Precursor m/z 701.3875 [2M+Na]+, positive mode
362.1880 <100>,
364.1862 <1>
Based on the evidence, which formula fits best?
C17H29N3O2S
Which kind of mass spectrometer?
Bruker timsTOF Pro 2
Energy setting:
40 eV
CCS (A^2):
265.6
